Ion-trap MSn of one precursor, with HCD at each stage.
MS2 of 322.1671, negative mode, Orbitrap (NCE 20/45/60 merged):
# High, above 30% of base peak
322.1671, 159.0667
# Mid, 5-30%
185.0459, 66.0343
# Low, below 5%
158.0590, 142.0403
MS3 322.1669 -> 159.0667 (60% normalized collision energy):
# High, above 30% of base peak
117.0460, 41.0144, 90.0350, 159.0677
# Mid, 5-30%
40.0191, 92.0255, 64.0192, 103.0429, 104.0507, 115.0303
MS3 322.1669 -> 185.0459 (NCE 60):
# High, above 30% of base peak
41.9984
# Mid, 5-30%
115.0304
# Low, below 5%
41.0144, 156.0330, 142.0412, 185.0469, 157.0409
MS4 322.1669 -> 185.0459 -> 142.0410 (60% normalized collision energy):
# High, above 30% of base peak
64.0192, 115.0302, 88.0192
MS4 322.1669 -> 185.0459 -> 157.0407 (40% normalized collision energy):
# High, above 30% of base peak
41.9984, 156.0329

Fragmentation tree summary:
C18H20N5O- -(C10H13NO)-> C8H7N4-
C18H20N5O- -(C9H15N)-> C9H5N4O- -(CHNO)-> C8H4N3-
C18H20N5O- -(C9H15N)-> C9H5N4O- -(N2)-> C9H5N2O-
Q: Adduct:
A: [M-H]-
Q: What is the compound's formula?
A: C18H21N5O
Q: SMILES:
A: CC(C)CC(C(=O)Nc1cccc(-c2ncn[nH]2)c1)n1cccc1
